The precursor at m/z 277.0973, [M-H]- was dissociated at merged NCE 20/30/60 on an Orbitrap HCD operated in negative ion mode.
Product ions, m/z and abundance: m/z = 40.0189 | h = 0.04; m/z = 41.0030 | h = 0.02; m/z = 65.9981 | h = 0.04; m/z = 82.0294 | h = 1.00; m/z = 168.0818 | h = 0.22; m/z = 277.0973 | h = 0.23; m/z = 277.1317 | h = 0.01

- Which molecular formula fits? C17H14N2O2
- Structure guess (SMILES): CC(O)=C(C#N)C(=O)Nc1ccc(-c2ccccc2)cc1
- Identify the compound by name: hDHODH-IN-1
